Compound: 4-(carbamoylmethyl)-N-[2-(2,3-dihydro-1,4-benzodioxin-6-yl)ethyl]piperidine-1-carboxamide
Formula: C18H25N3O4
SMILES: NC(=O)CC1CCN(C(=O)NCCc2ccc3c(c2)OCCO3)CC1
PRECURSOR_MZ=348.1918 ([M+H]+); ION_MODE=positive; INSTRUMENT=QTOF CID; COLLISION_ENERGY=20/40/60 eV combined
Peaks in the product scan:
strong (>30%): 348.192 169.098 143.119 126.092 82.067
medium (5-30%): 163.076 152.072 124.076 109.066 84.082 83.050 81.071
Ion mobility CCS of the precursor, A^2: 178.9
